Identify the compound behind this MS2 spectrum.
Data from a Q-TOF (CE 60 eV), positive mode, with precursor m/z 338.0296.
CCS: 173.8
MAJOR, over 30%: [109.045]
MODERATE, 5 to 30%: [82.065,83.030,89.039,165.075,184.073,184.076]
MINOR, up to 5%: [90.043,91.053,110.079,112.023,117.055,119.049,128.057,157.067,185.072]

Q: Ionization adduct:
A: [M+Na]+
Q: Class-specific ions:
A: 109.045 = fluorobenzyl; 91.053 = benzyl/tropylium
Q: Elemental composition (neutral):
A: C13H14FNO3S2
Q: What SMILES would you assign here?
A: COc1ccc(F)cc1CS(=O)(=O)Cc1csc(C)n1
